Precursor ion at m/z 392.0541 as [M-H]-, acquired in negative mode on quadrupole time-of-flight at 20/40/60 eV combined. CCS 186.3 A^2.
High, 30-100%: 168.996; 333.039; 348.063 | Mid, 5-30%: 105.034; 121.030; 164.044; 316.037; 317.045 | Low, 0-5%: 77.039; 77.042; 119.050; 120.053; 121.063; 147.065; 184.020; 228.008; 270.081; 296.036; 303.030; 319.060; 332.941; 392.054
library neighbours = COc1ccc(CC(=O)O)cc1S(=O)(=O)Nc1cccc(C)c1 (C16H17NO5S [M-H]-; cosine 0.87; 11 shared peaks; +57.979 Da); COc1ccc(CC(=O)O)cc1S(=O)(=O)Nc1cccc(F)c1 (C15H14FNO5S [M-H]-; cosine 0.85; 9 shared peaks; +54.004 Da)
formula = C14H14F3N3O5S
fragments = 348.063 C13H13F3N3O3S-, 316.037 C12H9F3N3O2S-, 168.996 C7H5O3S-
neutral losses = CO2 (carbon dioxide) to 348.063
smiles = COc1ccc(CC(=O)O)cc1S(=O)(=O)Nc1cn(C)nc1C(F)(F)F
name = 2-(4-methoxy-3-{[1-methyl-3-(trifluoromethyl)-1H-pyrazol-4-yl]sulfamoyl}phenyl)acetic acid
